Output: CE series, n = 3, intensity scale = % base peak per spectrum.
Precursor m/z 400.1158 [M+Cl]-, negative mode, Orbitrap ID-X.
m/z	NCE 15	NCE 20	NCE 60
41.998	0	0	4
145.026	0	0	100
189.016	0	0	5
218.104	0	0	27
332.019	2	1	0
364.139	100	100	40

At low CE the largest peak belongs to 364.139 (C17H17F3N5O-); by high CE, 145.026 (C7H4F3-) is largest.
Which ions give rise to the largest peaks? 364.139 C17H17F3N5O-; 218.104 C10H12N5O-; 145.026 C7H4F3-. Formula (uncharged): C17H18F3N5O. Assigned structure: CN1CCN(c2ncc(NC(=O)c3ccc(C(F)(F)F)cc3)cn2)CC1.
